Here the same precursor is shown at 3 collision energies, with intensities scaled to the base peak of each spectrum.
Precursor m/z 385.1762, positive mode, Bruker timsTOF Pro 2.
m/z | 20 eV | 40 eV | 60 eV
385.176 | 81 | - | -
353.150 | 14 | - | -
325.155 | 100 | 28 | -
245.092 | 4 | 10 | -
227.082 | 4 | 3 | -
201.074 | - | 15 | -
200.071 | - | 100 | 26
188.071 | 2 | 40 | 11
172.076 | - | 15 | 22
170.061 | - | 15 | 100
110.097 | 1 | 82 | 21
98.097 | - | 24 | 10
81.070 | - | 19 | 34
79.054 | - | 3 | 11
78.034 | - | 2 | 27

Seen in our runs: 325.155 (C19H21N2O3+) tops the low-energy scan, 170.061 (C11H8NO+) tops the high-energy scan.
Q: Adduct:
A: [M+H]+
Q: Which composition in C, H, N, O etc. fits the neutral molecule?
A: C21H24N2O5
Q: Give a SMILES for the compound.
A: COC(=O)C1(NC(=O)COc2ccc(Oc3ccccn3)cc2)CCCCC1
